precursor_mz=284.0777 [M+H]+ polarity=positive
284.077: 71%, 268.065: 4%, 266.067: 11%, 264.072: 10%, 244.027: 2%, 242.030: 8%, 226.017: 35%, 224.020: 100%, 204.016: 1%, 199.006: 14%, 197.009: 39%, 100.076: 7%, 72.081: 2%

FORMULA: C10H13ClF3N3O
NEUTRAL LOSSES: FH (hydrogen fluoride) to 264.072; C3H6 (propene) to 242.030
GROUPS: amide; pyrazole; trifluoromethyl; aryl chloride
SMILES: CCCNC(=O)Cn1nc(C(F)(F)F)c(Cl)c1C
INSTRUMENT: Bruker timsTOF Pro 2
COLLISION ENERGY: 20 eV
CCS: 158.3
